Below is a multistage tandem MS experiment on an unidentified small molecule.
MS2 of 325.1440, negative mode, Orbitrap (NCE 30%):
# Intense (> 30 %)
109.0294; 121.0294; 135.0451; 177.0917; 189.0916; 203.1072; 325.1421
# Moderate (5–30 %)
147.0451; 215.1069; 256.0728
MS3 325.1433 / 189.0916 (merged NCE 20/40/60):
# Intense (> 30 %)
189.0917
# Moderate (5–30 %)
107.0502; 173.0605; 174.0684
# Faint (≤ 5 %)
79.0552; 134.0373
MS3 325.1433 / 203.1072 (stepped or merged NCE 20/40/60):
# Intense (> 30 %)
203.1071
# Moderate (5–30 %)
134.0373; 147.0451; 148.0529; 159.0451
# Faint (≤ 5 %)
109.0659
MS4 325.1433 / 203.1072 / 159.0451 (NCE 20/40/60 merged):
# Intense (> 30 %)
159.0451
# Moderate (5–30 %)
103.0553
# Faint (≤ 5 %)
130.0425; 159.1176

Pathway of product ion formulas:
C20H21O4-, minus C8H8O2 gives C12H13O2-
C20H21O4-, minus C7H6O2 gives C13H15O2-, minus C3H8 gives C10H7O2-
- Ionized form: [M-H]-
- Formula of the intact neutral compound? C20H22O4
- Identify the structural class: Phenylpropanoids and polyketides > Isoflavonoids > Isoflavans
- Connectivity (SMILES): c1(O)cc(O)ccc1C1COc2c(ccc(O)c2CC=C(C)C)C1
- Compound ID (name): Preglabridin
